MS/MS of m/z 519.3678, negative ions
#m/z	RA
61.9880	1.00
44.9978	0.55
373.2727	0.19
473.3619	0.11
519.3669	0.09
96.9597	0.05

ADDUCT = [M+HCOO]-
NEUTRAL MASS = 474.3709
FORMULA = C30H50O4
CLASS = Prenol lipids / Triterpenoids
SMILES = CC(C)(O)C=CCC(C)(O)C1C(O)CC2(C)C3CCC4C(C)(C)C(=O)CCC4(C)C3CCC12C
INSTRUMENT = Orbitrap ID-X
COLLISION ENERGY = merged NCE 20/30/60
